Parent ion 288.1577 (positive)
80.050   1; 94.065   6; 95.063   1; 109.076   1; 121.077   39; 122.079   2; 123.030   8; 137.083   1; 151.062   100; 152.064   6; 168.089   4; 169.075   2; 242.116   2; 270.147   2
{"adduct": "[M+H]+", "candidate_formulas": "C13H17N7O (+3.4 ppm), C8H17F4N7 (+7.9 ppm), C12H21N3O5 (+8.0 ppm), C12H24F3NOS (-9.2 ppm); 20 CHNOPSFCl formulas within 10 ppm", "formula": "C13H17N7O", "fragments": "168.089 C6H10N5O+; 151.062 C6H7N4O+; 123.030 C4H3N4O+; 121.077 C7H9N2+; 94.065 C6H8N+", "name": "5-{4H,5H,6H,7H-[1,2,4]triazolo[1,5-a]pyrimidine-2-carbonyl}-2H,4H,5H,6H,7H,8H-pyrazolo[4,3-c]azepine", "smiles": "O=C(c1nc2n(n1)CCCN2)N1CCCc2n[nH]cc2C1", "instrument": "Bruker timsTOF Pro 2", "collision_energy": "40 eV", "ccs": "165.9"}
